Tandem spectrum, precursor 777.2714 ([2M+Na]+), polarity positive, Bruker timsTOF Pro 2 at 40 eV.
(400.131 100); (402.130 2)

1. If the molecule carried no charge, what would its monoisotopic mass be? 377.1409
2. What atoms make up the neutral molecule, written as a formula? C18H23N3O4S
3. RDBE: 9
